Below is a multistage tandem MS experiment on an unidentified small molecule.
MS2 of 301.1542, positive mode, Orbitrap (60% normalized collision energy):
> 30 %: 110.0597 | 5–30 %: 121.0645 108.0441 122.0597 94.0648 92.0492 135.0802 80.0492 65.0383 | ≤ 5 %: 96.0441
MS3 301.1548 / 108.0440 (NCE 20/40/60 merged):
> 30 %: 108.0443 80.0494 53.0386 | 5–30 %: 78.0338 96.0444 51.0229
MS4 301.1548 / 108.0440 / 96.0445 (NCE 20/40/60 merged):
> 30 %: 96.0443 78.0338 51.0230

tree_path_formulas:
C17H21N2O3+, minus C11H15NO2 gives C6H6NO+, minus C gives C5H6NO+
adduct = [M+H]+
formula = C17H20N2O3
smiles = COc1ccc(CCC(=O)NCc2cccnc2OC)cc1
